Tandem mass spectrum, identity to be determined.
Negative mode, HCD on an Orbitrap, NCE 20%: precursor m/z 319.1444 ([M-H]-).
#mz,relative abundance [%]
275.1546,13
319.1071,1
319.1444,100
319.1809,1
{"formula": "C20H20N2O2", "smiles": "c1cccc(-n2c(-c3ccncc3)cc(O)c(CCCC)c2=O)c1"}
